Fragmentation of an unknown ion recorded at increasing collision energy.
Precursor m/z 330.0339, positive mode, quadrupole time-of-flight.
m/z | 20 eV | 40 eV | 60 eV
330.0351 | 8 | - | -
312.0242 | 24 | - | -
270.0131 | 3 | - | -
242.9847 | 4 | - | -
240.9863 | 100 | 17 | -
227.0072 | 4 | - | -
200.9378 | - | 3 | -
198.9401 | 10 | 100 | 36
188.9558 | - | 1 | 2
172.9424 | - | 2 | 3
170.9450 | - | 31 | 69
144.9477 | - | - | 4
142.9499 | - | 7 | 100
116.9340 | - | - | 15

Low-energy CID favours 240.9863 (C10H10BrO2+), whereas high-energy CID favours 142.9499 (C5H4Br+).
adduct	[M+H]+
fragments	312.0242 C13H15BrNO3+, 240.9863 C10H10BrO2+, 198.9401 C7H4BrO2+, 170.9450 C6H4BrO+, 142.9499 C5H4Br+
formula	C13H16BrNO4
smiles	CC(C)Oc1cc(Br)cc(C(=O)NCCC(=O)O)c1
